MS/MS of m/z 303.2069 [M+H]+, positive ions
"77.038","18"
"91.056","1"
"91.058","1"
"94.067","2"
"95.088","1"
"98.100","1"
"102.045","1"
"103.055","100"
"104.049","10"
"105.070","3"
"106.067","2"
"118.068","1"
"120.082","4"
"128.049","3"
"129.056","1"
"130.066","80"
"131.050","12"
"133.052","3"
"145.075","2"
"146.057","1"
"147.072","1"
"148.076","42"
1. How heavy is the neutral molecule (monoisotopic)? 302.1994
2. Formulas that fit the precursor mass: C18H26N2O2 (+0.6 ppm), C11H26N8S (-1.6 ppm), C11H23FN8O (+5.8 ppm), C16H25F3N2 (+8.7 ppm); 11 CHNOPSFCl formulas within 10 ppm
3. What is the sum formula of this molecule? C18H26N2O2
4. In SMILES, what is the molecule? CC1CCCCC1CC(=O)NC1CCCc2[nH]c(=O)ccc21
5. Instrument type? Bruker timsTOF Pro 2
6. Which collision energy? 60 eV
7. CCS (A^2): 181.2
